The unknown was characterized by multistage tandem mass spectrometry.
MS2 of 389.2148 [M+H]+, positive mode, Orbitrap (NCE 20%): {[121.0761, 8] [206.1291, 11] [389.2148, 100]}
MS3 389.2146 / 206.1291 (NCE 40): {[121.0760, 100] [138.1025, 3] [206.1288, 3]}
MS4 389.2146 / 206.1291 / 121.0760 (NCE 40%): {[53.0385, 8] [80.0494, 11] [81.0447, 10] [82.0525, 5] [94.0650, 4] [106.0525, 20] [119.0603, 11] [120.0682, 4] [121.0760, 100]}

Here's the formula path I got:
C21H27F2N4O+, minus C10H11F2N gives C11H16N3O+, minus C4H7NO gives C7H9N2+
Top-ranked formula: C21H26F2N4O. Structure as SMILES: Cn1ccnc1C1CN(CCCc2c(F)cccc2F)CC1NC(=O)C1CC1.
